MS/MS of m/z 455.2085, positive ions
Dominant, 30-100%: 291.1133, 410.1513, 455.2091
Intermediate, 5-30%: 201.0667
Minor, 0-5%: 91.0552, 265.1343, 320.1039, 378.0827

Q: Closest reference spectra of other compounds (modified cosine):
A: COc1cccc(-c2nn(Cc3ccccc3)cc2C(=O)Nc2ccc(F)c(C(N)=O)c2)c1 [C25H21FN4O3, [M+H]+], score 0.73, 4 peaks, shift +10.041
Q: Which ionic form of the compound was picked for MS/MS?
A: [M+H]+
Q: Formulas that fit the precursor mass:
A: C27H26N4O3 (+1.6 ppm), C21H31ClN4O5 (+6.4 ppm), C20H35ClO9 (+9.4 ppm), C19H35O10P (+9.8 ppm); 193 CHNOPSFCl formulas within 10 ppm
Q: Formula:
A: C27H26N4O3
Q: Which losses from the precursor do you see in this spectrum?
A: C2H7N (dimethylamine or ethylamine) to 410.1513
Q: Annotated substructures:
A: amide; methoxy; benzene ring; pyrazole
Q: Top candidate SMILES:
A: C(c1ccccc1)n1cc(C(=O)Nc2cccc(C(=O)NCC)c2)c(-c2cccc(OC)c2)n1
Q: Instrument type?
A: Bruker timsTOF Pro 2
Q: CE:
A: 20 eV
Q: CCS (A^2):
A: 212.7
